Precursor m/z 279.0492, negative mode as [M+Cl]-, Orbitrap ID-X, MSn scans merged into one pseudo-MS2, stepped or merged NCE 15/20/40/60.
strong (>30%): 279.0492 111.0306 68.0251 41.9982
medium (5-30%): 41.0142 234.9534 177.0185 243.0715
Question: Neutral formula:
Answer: C8H12N4O5
Question: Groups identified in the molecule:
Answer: amide; alcohol
Question: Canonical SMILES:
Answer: n1c(C(N)=O)ncn1C1OC(CO)C(O)C1O
Question: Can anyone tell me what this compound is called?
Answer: ribavirin
